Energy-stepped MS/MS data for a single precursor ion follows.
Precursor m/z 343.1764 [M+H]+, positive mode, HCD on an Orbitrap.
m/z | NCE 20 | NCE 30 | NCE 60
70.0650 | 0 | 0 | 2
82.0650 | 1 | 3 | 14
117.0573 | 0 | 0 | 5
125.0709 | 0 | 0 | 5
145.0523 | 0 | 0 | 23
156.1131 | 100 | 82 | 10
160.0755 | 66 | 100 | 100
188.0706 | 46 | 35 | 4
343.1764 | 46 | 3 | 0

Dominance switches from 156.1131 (C7H14N3O+) to 160.0755 (C10H10NO+) across the collision energy range.
Question: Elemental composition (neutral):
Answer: C18H22N4O3
Question: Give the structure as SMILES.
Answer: COc1ccc2[nH]cc(CC(=O)N3CCC4C(C3)NC(=O)N4C)c2c1
Question: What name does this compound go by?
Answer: (3aR,7aS)-5-[2-(5-methoxy-1H-indol-3-yl)acetyl]-1-methyl-octahydro-1H-imidazo[4,5-c]pyridin-2-one
